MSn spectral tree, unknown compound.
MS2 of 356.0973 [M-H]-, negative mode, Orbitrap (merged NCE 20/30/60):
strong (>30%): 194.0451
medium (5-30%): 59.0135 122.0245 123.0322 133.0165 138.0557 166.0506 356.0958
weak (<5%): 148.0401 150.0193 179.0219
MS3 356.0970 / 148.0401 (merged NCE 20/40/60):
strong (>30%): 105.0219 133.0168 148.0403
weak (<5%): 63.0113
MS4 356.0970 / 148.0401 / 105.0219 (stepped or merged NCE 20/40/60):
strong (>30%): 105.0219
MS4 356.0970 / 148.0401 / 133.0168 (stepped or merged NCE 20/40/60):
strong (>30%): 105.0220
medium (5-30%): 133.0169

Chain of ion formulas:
C15H18NO9-, minus C7H12O7 gives C8H6NO2-, minus C2H3O gives C6H3NO-
C15H18NO9-, minus C7H12O7 gives C8H6NO2-, minus CH3 gives C7H3NO2-
FORMULA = C15H19NO9
SMILES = C(O)C1OC(OC2Oc3cc(OC)ccc3NC2=O)C(O)C(O)C1O
NAME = (2S,3R,4S,5S,6R)-2-[[(2R)-3-hydroxy-7-methoxy-2H-1,4-benzoxazin-2-yl]oxy]-6-(hydroxymethyl)oxane-3,4,5-triol
REPORTED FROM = Zea mays
